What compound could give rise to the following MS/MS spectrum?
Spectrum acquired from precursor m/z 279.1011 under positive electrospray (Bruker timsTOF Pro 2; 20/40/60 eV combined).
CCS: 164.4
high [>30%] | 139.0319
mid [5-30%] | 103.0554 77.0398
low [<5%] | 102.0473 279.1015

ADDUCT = [M+H]+
FORMULA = C13H15ClN4O
SMILES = Cc1cc(Cl)ccc1Cn1cc(C(=O)N(C)C)nn1
